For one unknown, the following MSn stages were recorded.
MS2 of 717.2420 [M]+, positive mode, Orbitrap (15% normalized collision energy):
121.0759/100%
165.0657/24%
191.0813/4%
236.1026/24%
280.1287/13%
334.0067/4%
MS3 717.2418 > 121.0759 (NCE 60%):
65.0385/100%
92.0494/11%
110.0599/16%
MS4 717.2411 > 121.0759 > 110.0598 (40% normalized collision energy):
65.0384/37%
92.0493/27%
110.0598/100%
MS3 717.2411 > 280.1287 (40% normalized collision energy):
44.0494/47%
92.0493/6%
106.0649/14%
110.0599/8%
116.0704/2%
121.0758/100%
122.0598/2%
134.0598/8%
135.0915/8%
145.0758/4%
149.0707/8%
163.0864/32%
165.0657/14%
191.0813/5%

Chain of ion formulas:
C35H35F2N8O5S+ -(C28H26F2N6O5S)-> C7H9N2+
Formula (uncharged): C35H35F2N8O5S+. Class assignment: Organic acids and derivatives > Carboxylic acids and derivatives > Amino acids, peptides, and analogues. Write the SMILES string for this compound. CNCC(=O)OCc1cccnc1N(C)C(=O)OC(C)[n+]1cnn(CC(O)(c2cc(F)ccc2F)C(C)c2nc(-c3ccc(C#N)cc3)cs2)c1. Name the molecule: Isavuconazonium.
